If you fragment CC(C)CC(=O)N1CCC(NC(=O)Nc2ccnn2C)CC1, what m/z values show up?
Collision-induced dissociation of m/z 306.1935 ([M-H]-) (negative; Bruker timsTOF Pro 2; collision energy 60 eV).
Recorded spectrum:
s (over 30%): 81.034 [C5H5O-] 96.057 [C4H6N3-] | m (5 to 30%): 94.041 [C4H4N3-]
CCS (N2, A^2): 187.6
